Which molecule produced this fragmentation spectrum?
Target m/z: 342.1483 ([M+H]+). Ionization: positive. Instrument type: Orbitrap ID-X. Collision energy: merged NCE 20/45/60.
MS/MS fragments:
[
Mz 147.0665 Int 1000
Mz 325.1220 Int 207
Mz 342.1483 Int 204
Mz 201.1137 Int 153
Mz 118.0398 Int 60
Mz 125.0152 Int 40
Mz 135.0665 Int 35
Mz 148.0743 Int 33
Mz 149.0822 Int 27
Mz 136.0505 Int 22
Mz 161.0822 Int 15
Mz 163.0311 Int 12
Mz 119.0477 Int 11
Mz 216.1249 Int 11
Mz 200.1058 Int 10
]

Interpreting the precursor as [M+H]+ gives M = 342.1483 - 1.0073, i.e. 341.1410 Da.
The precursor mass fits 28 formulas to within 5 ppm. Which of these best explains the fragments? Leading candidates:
C13H17F2N7O2 -0.5 ppm, 98%
C18H20ClN5 +0.9 ppm, 99%
C14H21FN5O2P -2.0 ppm, 100%
C15H21ClFN5O -2.5 ppm, 100%
C16H19N7S -3.6 ppm, 96%
Candidate C18H20ClN5 preferred (+0.9 ppm, RDBE 11); candidates such as C14H21FN5O2P achieve the same coverage only with more heteroatom kinds.
Consistent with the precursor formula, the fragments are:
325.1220 C18H18ClN4+, loss of ammonia (H3N)
201.1137 C11H13N4+, loss of C7H8ClN
147.0665 C7H7N4+, loss of C11H14ClN
125.0152 C7H6Cl+, loss of C11H15N5; chlorobenzyl
118.0398 C6H4N3+, loss of C12H17ClN2
Structural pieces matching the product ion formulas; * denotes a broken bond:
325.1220 *C1(Cc2ccc(Cl)cc2)CCN(c2ncnc3[nH]ccc23)CC1
201.1137 *C1(*)CCN(c2ncnc3[nH]ccc23)CC1
125.0152 *Cc1ccc(Cl)cc1
118.0398 *c1ncnc2[nH]ccc12
This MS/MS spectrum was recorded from NC1(Cc2ccc(Cl)cc2)CCN(c2ncnc3[nH]ccc23)CC1, which has the formula C18H20ClN5.
Positional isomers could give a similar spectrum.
